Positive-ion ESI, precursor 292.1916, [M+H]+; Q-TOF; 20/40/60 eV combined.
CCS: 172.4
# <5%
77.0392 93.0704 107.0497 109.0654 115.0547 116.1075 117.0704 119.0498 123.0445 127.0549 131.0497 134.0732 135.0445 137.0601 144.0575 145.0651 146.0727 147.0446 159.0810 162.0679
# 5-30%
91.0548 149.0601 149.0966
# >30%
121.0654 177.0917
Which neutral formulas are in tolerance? C17H25NO3 (+3.0 ppm), C15H27F2NS (+3.8 ppm), C12H26ClN5O (+6.0 ppm); 10 CHNOPSFCl formulas within 10 ppm
MolecularFormula: C17H25NO3
What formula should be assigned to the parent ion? C17H26NO3+
What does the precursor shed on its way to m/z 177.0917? C6H13NO
Which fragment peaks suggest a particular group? 91.0548 = benzyl/tropylium, 77.0392 = phenyl
Q: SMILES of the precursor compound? COc1ccc2c(c1)C(NC1CCC(O)CC1)CCCO2
What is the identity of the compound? (1r,4r)-4-[(7-methoxy-2,3,4,5-tetrahydro-1-benzoxepin-5-yl)amino]cyclohexan-1-ol
